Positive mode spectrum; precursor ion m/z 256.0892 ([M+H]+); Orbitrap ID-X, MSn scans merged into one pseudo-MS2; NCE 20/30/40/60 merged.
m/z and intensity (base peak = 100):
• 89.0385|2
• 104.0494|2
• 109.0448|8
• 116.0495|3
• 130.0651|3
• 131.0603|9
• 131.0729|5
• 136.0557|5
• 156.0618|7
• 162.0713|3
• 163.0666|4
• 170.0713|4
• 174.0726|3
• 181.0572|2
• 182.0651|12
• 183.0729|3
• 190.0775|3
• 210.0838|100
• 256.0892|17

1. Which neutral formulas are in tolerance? C11H11F2N3O2 (0.0 ppm), C6H17N5O2S2 (-1.7 ppm), C12H15FNO2P (-2.0 ppm), C8H18ClN3O2S (+4.3 ppm), C7H18N3O3PS (+5.0 ppm); 11 CHNOPSFCl formulas within 5 ppm
2. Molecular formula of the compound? C11H11F2N3O2
3. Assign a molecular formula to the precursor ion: C11H12F2N3O2+
4. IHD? 7
5. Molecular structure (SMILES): Cc1cc(C(F)F)c2c(C)nn(CC(=O)O)c2n1
